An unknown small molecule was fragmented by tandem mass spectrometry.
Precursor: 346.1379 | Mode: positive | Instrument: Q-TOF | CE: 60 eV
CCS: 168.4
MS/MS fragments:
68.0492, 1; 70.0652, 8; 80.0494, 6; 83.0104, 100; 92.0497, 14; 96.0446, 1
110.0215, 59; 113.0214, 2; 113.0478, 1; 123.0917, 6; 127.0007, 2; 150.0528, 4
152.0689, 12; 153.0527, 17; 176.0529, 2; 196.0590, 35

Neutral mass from [M+H]+: 346.1379 - 1.0073 = 345.1306 Da.
Of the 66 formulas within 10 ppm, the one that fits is C15H18F3N3O3 (+1.7 ppm, RDBE 7).
Fragment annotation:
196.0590 C7H9F3NO2+, loss of C8H10N2O
152.0689 C6H9F3N+, loss of C9H10N2O3
110.0215 C3H3F3N+, loss of C12H16N2O3
92.0497 C6H6N+, loss of C9H13F3N2O3
83.0104 C2H2F3+, loss of C13H17N3O3
Substructure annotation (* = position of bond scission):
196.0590 *C1CCCN1C(=O)OCC(F)(F)F
92.0497 *Cc1ccccn1
83.0104 *CC(F)(F)F
What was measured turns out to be CN(Cc1ccccn1)C(=O)C1CCCN1C(=O)OCC(F)(F)F, i.e. C15H18F3N3O3.
